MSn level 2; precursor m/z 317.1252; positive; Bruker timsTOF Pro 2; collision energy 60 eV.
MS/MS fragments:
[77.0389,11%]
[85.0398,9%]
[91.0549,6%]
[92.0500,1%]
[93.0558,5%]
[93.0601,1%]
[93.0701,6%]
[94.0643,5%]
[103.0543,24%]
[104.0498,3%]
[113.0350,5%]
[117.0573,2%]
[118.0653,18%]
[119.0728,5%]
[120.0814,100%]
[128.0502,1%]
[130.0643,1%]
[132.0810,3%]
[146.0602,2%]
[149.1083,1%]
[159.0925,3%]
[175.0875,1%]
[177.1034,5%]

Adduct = [M+H]+
Neutral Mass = 316.1172
Precursor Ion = C15H17N4O4+
Fragments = 120.0814 C8H10N+, 118.0653 C8H8N+, 103.0543 C8H7+
Diagnostic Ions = 91.0549 = benzyl/tropylium, 77.0389 = phenyl
Formula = C15H16N4O4
Rdbe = 10
Groups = amide, lactam, imide, urea, benzene ring
Smiles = CN1CCc2ccc(NC(=O)CN3CC(=O)NC3=O)cc2C1=O
